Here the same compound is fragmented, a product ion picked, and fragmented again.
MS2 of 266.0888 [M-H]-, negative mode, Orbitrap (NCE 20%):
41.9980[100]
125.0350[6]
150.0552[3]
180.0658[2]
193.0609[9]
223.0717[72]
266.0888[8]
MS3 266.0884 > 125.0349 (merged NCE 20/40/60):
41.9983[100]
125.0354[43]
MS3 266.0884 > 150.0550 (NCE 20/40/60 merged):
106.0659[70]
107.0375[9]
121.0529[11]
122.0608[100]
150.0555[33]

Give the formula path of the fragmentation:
C10H12N5O4- -(C5H7N3O2)-> C5H5N2O2-
C10H12N5O4- -(C2H4N4O2)-> C8H8NO2-
1. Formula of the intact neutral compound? C10H13N5O4
2. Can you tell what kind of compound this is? Nucleosides, nucleotides, and analogues > Pyrimidine nucleosides > Pyrimidine 2,3-dideoxyribonucleosides
3. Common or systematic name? zidovudine [azt]
4. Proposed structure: Cc1cn(C2CC(N=[N+]=[N-])C(CO)O2)c(=O)[nH]c1=O
